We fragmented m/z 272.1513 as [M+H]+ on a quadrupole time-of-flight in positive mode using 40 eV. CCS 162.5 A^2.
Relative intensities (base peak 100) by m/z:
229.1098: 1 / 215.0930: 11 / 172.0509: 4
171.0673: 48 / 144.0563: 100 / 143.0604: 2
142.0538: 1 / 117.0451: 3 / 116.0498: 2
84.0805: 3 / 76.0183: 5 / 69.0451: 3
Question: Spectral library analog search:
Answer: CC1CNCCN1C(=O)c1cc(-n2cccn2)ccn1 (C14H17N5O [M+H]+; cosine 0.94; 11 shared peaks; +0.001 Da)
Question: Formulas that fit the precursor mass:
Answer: C14H17N5O (+2.6 ppm), C8H19F2N5O3 (-5.8 ppm), C13H21NO5 (+7.6 ppm); 14 CHNOPSFCl formulas within 10 ppm
Question: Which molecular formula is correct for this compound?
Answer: C14H17N5O
Question: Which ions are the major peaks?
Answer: 215.0930 C11H11N4O+, 171.0673 C9H7N4+, 144.0563 C8H6N3+
Question: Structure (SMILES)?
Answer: CC1CN(C(=O)c2cc(-n3cccn3)ccn2)CCN1
